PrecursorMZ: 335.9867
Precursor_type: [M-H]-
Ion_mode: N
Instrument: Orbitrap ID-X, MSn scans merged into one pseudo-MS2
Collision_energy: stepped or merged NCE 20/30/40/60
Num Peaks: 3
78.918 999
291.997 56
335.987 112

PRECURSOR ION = C14H11BrNO4-
FRAGMENTS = 291.997 C13H11BrNO2-, 78.918 Br-
NEUTRAL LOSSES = CO2 (carbon dioxide) to 291.997
FORMULA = C14H12BrNO4
RDBE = 9
SMILES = O=C(CCc1ccco1)Nc1cc(Br)cc(C(=O)O)c1
